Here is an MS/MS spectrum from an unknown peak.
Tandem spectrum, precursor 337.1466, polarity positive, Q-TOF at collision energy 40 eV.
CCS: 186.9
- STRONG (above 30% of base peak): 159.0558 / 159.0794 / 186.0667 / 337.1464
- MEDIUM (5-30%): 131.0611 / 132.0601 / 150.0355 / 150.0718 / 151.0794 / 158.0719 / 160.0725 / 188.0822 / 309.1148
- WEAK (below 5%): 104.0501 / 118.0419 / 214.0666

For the [M+H]+ case the neutral comes to 337.1466 - 1.0073 = 336.1393 Da.
There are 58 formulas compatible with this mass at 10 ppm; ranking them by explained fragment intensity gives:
C19H17FN4O +2.0 ppm, 93%
C11H19ClF2N8 +1.2 ppm, 86%
C16H18F2N4O2 -1.4 ppm, 84%
C9H15F3N10O +3.2 ppm, 79%
C11H16N10O3 -4.0 ppm, 77%
Fragment-based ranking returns C19H17FN4O; error = +2.0 ppm, RDBE = 13.
Fragment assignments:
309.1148 C17H14FN4O+, loss of ethylene (C2H4)
188.0822 C10H10N3O+, loss of C9H8FN
186.0667 C10H8N3O+, loss of C9H10FN
159.0794 C11H11O+, loss of C8H7FN4
151.0794 C9H10FN+, loss of C10H8N3O
150.0718 C9H9FN+, loss of C10H9N3O
150.0355 C8H5FNO+, loss of C11H13N3
Correct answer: Cc1cc(C(=O)N2CCCc3ccc(F)cc32)ccc1-n1cncn1 with formula C19H17FN4O
